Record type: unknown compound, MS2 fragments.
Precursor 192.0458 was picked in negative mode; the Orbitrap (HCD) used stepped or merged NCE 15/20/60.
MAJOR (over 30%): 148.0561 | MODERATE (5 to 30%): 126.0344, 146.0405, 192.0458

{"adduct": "[M-H]-", "neutral_mass": "193.0539", "precursor_ion": "C10H7FNO2-", "formula": "C10H8FNO2", "smiles": "O=C(O)Cc1c[nH]c2ccc(F)cc12", "name": "5-Fluoroindole-3-acetic acid"}
